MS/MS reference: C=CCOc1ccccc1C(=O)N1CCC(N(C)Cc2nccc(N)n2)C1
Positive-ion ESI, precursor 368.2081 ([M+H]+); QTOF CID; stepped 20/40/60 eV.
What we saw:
m/z:368.209 intensity:100 label:C20H26N5O2+; m/z:327.170 intensity:6 label:C17H21N5O2+; m/z:234.136 intensity:12 label:C11H16N5O+; m/z:230.118 intensity:8 label:C14H16NO2+; m/z:208.156 intensity:18 label:C10H18N5+; m/z:163.098 intensity:5 label:C8H11N4+; m/z:161.061 intensity:26 label:C10H9O2+; m/z:139.098 intensity:11 label:C6H11N4+; m/z:137.083 intensity:6 label:C6H9N4+; m/z:133.065 intensity:11 label:C9H9O+; m/z:133.029 intensity:19 label:C8H5O2+; m/z:121.029 intensity:7 label:C7H5O2+; m/z:115.055 intensity:8 label:C9H7+; m/z:109.064 intensity:31 label:C7H9O+; m/z:105.071 intensity:17 label:C8H9+; m/z:103.055 intensity:3 label:C8H7+; m/z:96.056 intensity:6 label:C4H6N3+; m/z:96.045 intensity:3 label:C5H6NO+; m/z:91.055 intensity:3 label:C7H7+; m/z:77.039 intensity:4 label:C6H5+
Ion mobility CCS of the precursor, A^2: 183.1
